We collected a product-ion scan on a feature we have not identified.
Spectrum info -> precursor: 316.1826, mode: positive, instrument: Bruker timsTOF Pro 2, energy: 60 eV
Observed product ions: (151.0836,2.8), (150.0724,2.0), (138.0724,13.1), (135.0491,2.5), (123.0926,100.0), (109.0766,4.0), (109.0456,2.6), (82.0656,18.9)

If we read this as [M+H]+, the neutral should be 316.1826 - 1.0073 = 315.1753 Da.
Formula: C18H22FN3O, +2.0 ppm, RDBE 9 (one of 22 candidates at 10 ppm).
The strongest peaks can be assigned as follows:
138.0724 C8H9FN+, loss of C10H14N2O
82.0656 C5H8N+, loss of C13H15FN2O
Candidate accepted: Cc1ccc(F)c2c1N(C(=O)Cc1c(C)nn(C)c1C)CCC2, C18H22FN3O.
